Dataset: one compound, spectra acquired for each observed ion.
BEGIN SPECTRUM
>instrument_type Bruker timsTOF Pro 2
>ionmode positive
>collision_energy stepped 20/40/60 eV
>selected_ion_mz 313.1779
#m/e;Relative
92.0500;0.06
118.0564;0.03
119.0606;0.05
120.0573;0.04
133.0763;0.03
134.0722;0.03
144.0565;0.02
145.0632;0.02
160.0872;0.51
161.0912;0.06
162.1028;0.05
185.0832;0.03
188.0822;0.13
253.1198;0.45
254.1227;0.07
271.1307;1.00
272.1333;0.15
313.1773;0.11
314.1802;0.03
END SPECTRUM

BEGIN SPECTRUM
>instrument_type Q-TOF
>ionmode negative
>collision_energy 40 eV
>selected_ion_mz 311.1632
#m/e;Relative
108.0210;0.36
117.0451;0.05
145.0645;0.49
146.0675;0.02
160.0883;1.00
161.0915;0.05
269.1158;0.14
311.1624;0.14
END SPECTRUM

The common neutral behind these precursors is 312.1706 from 313.1779 as [M+H]+, 312.1705 from 311.1632 as [M-H]-.
Formula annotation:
C16H20N6O
Assign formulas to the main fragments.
from the [M-H]- precursor, 269.1158 C13H13N6O-, 160.0883 C9H10N3-, 108.0210 C4H2N3O-
What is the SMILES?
Cc1cc(C(=O)Nc2ccnn2C(C)C)c2c(C)nn(C)c2n1
